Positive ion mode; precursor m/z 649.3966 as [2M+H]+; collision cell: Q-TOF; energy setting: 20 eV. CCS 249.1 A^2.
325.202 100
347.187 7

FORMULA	C19H24N4O
FRAGMENTS	325.202 C19H25N4O+
SMILES	CCC(C)n1ncc(C(=O)NCCc2c[nH]c3ccccc23)c1C
